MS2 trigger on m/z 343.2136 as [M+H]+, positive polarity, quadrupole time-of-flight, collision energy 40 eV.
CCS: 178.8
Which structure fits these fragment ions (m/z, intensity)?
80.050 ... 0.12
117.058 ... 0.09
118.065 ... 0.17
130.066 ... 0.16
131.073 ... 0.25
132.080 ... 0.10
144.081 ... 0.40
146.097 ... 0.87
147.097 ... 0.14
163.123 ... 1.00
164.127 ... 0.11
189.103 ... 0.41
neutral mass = 342.2056
precursor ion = C19H27N4O2+
fragments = 189.103 C11H13N2O+, 163.123 C10H15N2+, 146.097 C10H12N+, 144.081 C10H10N+, 131.073 C9H9N+
formula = C19H26N4O2
rdbe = 9
groups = urea; pyridine; piperidine
smiles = C(C)(CNC(=O)N1CCC(c2ccncc2)CC1)c1c(C)noc1C
